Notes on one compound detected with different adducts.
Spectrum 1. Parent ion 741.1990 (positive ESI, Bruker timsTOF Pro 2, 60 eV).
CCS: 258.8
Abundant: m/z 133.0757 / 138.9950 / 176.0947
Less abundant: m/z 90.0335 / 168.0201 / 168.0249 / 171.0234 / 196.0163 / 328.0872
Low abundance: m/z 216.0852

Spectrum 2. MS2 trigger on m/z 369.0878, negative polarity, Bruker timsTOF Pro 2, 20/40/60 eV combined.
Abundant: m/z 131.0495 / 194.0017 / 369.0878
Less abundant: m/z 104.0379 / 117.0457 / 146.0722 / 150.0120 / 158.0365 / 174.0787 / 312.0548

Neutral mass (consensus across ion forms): 370.0959 from 741.1990 as [2M+H]+, 370.0951 from 369.0878 as [M-H]-
Write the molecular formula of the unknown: C17H15ClN6O2. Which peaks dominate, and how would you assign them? from the [2M+H]+ precursor, 196.0163 C9H7ClNO2+, 138.9950 C7H4ClO+, 133.0757 C8H9N2+, 90.0335 C6H4N+. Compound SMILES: Cn1nnnc1-c1cccc(NC(=O)CNC(=O)c2cccc(Cl)c2)c1.
